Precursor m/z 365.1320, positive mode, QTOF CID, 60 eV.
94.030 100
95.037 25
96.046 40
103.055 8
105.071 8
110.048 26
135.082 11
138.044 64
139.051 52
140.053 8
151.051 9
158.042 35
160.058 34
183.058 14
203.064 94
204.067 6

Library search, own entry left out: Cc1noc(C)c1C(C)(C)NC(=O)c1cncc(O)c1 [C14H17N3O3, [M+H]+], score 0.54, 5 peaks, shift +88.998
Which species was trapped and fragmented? [M+H]+
Candidate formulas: C18H18F2N2O4 (+3.5 ppm), C13H24F4N2OS2 (-5.2 ppm), C14H22F5O3P (+5.6 ppm), C14H27Cl2FO5 (+7.6 ppm), C16H18F2N6S (-9.5 ppm); 114 CHNOPSFCl formulas within 10 ppm
Molecular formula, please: C18H18F2N2O4
Fragment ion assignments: 203.064 C8H9F2N2O2+, 160.058 C7H8F2NO+, 158.042 C7H6F2NO+
What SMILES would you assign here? COc1ccc2c(c1)C(NC(=O)c1cncc(OCC(F)F)c1)CCO2
